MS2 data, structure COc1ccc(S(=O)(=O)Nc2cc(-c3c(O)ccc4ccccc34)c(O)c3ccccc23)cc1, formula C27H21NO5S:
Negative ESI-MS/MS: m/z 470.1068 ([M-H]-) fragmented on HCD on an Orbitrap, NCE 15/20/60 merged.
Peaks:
[63.9620, 13] [93.0343, 2] [108.0214, 3] [155.9885, 3] [171.0121, 100] [298.0864, 6].
